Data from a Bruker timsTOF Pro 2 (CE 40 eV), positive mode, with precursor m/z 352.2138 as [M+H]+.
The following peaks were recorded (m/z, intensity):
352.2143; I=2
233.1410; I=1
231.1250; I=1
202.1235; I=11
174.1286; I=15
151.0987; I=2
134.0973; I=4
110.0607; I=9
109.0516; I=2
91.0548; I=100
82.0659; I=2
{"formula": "C20H25N5O", "smiles": "CC(C)n1cc(C#N)c(NC(=O)C2CCCN(Cc3ccccc3)C2)n1"}
